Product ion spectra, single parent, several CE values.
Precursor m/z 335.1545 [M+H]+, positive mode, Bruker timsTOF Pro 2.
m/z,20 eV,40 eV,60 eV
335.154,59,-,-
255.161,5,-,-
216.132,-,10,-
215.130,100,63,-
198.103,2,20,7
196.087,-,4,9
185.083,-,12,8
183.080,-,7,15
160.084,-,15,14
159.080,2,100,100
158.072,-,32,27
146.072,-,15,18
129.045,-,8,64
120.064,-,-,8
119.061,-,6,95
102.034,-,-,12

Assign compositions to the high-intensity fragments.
215.130 C12H15N4+, 198.103 C12H12N3+, 185.083 C10H9N4+, 158.072 C9H8N3+, 146.072 C8H8N3+, 129.045 C8H5N2+
What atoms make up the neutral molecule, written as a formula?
C16H22N4O2S
Structural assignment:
CC(CS(C)(=O)=O)N(Cc1nc(N)c2ccccc2n1)C1CC1
